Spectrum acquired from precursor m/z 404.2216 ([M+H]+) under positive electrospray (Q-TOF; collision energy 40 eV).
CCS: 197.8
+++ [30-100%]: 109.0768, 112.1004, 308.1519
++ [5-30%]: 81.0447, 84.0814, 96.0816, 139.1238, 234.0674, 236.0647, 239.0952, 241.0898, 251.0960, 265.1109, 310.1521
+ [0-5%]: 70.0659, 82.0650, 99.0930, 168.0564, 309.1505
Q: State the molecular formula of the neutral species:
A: C21H30ClN5O
Q: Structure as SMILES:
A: CCn1ccnc1CN1CCCN(C(C)C(=O)Nc2cccc(Cl)c2C)CC1
